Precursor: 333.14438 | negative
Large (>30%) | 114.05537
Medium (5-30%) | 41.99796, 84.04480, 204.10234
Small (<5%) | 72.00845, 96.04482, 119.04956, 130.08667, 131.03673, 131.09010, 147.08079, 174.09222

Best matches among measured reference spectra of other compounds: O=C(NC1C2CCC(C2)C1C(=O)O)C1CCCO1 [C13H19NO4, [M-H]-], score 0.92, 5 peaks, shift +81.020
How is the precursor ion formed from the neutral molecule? [M-H]-
What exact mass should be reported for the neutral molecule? 334.1529
What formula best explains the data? C17H22N2O5
What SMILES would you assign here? O1CCCC1C(=O)NCc1ccc(C(=O)NC(CC)C(=O)O)cc1
MS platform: Orbitrap ID-X
Energy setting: 60% (normalized)
